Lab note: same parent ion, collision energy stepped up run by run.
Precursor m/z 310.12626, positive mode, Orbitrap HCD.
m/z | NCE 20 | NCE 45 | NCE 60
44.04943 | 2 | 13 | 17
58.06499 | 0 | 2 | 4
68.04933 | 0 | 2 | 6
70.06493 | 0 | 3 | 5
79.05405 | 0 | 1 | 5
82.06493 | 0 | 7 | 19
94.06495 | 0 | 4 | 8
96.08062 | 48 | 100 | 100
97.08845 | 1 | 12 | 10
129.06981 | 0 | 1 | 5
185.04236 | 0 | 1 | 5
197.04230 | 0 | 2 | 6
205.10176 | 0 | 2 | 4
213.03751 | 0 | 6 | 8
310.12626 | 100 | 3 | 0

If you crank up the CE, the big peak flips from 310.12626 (C19H20NOS+) to 96.08062 (C6H10N+).
{"adduct": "[M+H]+", "fragments": "97.08845 C6H11N+; 96.08062 C6H10N+; 82.06493 C5H8N+; 44.04943 C2H6N+", "formula": "C19H19NOS", "smiles": "CN1CCC(=C2c3ccccc3CC(=O)c3sccc32)CC1", "name": "ketotifen"}
